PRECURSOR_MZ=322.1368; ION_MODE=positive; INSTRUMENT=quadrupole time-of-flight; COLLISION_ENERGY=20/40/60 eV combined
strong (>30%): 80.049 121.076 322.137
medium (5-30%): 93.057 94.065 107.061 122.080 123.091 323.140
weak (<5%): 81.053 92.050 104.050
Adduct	[M+H]+
Precursor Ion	C16H18F2N3O2+
Formula	C16H17F2N3O2
Rdbe	9
Name	1-[2-(3,4-difluorophenoxy)ethyl]-3-methyl-3-[(pyridin-4-yl)methyl]urea
Smiles	O(CCNC(=O)N(C)Cc1ccncc1)c1ccc(F)c(F)c1
